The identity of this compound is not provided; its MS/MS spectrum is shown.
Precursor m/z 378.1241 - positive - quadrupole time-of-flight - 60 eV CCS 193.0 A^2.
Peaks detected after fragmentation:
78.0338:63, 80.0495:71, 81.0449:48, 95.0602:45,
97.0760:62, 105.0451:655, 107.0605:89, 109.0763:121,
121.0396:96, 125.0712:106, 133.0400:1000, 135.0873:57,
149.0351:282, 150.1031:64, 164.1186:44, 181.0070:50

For [M+H]+ the neutral molecule weighs 378.1241 - 1.0073 = 377.1168.
formula_candidates=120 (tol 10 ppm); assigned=C16H19N5O4S; error=+2.8 ppm; rdbe=10
Peak-by-peak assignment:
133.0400 C7H5N2O+, loss of C9H15N3O3S
125.0712 C6H9N2O+, loss of C10H11N3O3S
121.0396 C6H5N2O+, loss of C10H15N3O3S
109.0763 C6H9N2+, loss of C10H11N3O4S
107.0605 C6H7N2+, loss of C10H13N3O4S
105.0451 C6H5N2+, loss of C10H15N3O4S
80.0495 C5H6N+, loss of C11H14N4O4S
In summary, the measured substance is CCn1cc(C2OCCC2NS(=O)(=O)c2ccc3[nH]c(=O)[nH]c3c2)cn1, of composition C16H19N5O4S.
